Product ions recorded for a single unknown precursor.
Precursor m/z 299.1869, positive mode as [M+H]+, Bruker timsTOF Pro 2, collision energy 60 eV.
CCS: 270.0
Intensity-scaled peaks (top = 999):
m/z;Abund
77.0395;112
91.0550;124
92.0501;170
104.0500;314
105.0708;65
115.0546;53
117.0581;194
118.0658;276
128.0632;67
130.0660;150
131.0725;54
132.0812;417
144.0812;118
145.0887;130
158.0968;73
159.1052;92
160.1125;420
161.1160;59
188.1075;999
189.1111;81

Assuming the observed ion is [M+H]+, M is 299.1869 - 1.0073 = 298.1796 Da.
formula_candidates=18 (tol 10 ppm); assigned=C17H22N4O; error=+0.9 ppm; rdbe=9
Here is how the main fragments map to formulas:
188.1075 C12H14NO+, loss of C5H9N3
160.1125 C11H14N+, loss of C6H9N3O
132.0812 C9H10N+, loss of C8H13N3O
118.0658 C8H8N+, loss of C9H15N3O
104.0500 C7H6N+, loss of C10H17N3O
Pieces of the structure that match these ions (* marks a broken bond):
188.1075 *C(=O)c1ccc(N2CCCCC2)cc1
160.1125 *c1ccc(N2CCCCC2)cc1
The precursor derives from N-[(1H-imidazol-2-yl)methyl]-N-methyl-4-(piperidin-1-yl)benzamide (C17H22N4O), SMILES n1cc[nH]c1CN(C)C(=O)c1ccc(N2CCCCC2)cc1.
